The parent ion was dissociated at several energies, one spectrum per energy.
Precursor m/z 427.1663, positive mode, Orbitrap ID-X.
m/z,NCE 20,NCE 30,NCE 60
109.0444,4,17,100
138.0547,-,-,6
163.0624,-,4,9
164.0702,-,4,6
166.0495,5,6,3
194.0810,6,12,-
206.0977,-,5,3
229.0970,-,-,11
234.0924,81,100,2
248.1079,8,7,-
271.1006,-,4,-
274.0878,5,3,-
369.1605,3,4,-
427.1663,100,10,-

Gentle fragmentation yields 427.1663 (C23H24FN2O5+) as the main ion, while stronger fragmentation makes 109.0444 (C7H6F+) the main ion.
Anyone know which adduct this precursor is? [M+H]+
What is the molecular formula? C23H23FN2O5
Structural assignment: COc1ccc(NC(=O)Cn2cc(OCc3ccccc3F)c(=O)cc2C)c(OC)c1
